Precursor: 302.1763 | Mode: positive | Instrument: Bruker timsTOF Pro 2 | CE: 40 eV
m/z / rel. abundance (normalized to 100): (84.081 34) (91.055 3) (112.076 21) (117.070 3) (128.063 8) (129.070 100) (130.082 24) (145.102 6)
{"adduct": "[M+H]+", "neutral_mass": "301.1678", "precursor_ion": "C18H24NO3+", "fragments": "129.070 C10H9+, 112.076 C6H10NO+, 84.081 C5H10N+", "diagnostic_ions": "91.055 = benzyl/tropylium", "formula": "C18H23NO3", "rdbe": "8", "groups": "carboxylic acid; amide; benzene ring; pyrrolidine", "smiles": "CC1(C(=O)O)CCN(C(=O)CC2CCc3ccccc3C2)C1"}
